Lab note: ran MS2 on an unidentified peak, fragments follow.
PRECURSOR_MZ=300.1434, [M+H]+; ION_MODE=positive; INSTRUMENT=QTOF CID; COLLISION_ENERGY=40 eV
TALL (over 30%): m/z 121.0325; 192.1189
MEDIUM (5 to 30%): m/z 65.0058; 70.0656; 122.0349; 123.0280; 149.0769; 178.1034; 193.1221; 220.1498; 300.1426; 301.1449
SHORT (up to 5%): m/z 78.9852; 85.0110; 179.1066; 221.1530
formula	C15H22FNO2S
smiles	CS(=O)(=O)CCCN1CCC(c2ccc(F)cc2)CC1
